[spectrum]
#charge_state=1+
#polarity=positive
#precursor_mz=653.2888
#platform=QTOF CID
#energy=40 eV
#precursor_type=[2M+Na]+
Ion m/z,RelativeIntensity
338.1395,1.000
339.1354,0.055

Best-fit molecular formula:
C16H18FN5O
